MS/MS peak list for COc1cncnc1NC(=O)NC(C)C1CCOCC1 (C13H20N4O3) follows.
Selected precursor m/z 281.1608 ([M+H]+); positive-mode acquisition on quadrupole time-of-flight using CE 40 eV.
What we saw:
mz 126.067; abundance 100 / mz 111.044; abundance 56 / mz 152.046; abundance 8 / mz 83.049; abundance 5 / mz 109.040; abundance 4
